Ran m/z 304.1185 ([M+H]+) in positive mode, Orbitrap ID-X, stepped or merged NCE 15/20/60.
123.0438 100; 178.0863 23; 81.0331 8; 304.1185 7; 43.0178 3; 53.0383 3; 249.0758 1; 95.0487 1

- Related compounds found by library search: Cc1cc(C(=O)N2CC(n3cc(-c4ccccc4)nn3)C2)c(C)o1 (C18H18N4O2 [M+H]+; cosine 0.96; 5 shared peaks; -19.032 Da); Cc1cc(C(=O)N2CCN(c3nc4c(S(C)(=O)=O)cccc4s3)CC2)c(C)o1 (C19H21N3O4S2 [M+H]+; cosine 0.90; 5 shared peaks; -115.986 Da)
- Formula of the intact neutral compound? C16H17NO5
- How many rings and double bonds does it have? 9
- What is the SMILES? Cc1cc(C(=O)N2CC(Oc3cc(C)oc(=O)c3)C2)c(C)o1
